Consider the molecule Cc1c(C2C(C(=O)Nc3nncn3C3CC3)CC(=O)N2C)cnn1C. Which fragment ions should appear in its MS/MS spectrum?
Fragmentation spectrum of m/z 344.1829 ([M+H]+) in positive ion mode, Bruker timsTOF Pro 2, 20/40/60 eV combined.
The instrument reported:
BIG PEAKS (over 30%) | 125.0824 135.0915 151.0619 194.1296 220.1091 313.1405
MID-SIZE PEAKS (5 to 30%) | 133.0763 138.1032 149.0720 161.0711 192.1128 344.1832
SMALL PEAKS (up to 5%) | 94.0659 107.0618 124.0393 136.0992 163.0866 285.1452
